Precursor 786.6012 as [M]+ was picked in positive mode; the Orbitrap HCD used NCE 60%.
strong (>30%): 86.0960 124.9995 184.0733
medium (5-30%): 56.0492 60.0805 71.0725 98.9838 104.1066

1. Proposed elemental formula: C44H85NO8P+
2. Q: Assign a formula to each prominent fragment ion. 184.0733 C5H15NO4P+, 124.9995 C2H6O4P+, 104.1066 C5H14NO+, 98.9838 H4O4P+, 86.0960 C5H12N+, 71.0725 C4H9N+, 60.0805 C3H10N+, 56.0492 C3H6N+
3. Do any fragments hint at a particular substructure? 184.0733 = phosphocholine head group, 104.1066 = choline, 60.0805 = protonated trimethylamine
4. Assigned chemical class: Lipids and lipid-like molecules > Glycerophospholipids
5. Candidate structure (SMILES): CCCCCCCCC=CCCCCCCCC(=O)OCC(COP(=O)(O)OCC[N+](C)(C)C)OC(=O)CCCCCCCC=CCCCCCCCC
